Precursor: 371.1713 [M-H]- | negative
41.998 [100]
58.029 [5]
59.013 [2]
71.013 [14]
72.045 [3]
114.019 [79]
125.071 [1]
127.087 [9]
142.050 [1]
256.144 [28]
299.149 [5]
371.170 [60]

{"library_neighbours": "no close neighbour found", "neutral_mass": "372.1798", "formula": "C19H24N4O4", "fragments": "256.144 C15H18N3O-; 114.019 C4H4NO3-; 41.998 CNO-", "diagnostic_ions": "59.013 = acetate or sugar cross-ring ion, 41.998 = cyanate", "rdbe": "10", "class": "Tryptamines and derivatives", "smiles": "C(=O)(NCCC(=O)O)N1CCN(C(=O)CCc2c[nH]c3ccccc23)CC1", "name": "N-({4-[3-(1H-indol-3-yl)propanoyl]piperazin-1-yl}carbonyl)-beta-alanine", "instrument": "Orbitrap ID-X", "collision_energy": "merged NCE 20/30/60"}
